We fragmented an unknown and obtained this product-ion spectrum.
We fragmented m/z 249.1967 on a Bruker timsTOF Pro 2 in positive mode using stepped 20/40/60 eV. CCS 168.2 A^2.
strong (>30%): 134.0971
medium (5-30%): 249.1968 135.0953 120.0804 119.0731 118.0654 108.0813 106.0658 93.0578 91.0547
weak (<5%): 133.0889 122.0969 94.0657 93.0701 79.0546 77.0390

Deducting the [M+H]+ adduct from the precursor gives 249.1967 - 1.0073 = 248.1894 Da.
At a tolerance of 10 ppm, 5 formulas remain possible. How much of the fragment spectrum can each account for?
C15H24N2O +2.3 ppm, 86%
C13H29O2P -4.4 ppm, 0%
C8H21FN8 +8.5 ppm, 61%
Since C15H24N2O explains more fragment intensity than any rival, it was chosen (+2.3 ppm, RDBE 5).
Fragment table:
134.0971 C9H12N+, loss of C6H13NO
120.0804 C8H10N+, loss of C7H15NO
119.0731 C8H9N+, loss of C7H16NO
118.0654 C8H8N+, loss of C7H17NO
108.0813 C7H10N+, loss of C8H15NO
93.0578 C6H7N+, loss of C9H18NO
91.0547 C7H7+, loss of C8H18N2O; benzyl/tropylium
Likely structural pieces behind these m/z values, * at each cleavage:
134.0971 *Cc1cccc(N(C)C)c1
120.0804 *c1cccc(N(C)C)c1
119.0731 *c1cccc(N(C)C)c1
118.0654 *c1cccc(N(C)C)c1
The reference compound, CC(C)CCC(=O)NCc1cccc(N(C)C)c1, has the formula C15H24N2O.
